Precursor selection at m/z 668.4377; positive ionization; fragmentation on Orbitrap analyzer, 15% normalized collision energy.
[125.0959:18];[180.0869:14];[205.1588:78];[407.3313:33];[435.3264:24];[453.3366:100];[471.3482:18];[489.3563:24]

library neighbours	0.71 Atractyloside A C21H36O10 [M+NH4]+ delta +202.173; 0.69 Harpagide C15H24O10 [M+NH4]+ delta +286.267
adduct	[M+NH4]+
formula	C36H58O10
class	Terpene glycosides
np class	Terpenoids / Triterpenoids
name	Arjunglucoside II
smiles	CC1(C)CCC2(C(=O)OC3OC(CO)C(O)C(O)C3O)CCC3(C)C(=CCC4C5(C)CC(O)C(O)C(C)(CO)C5CCC43C)C2C1
reported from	Combretum quadrangulare, Terminalia engleri, Terminalia chebula and 4 more
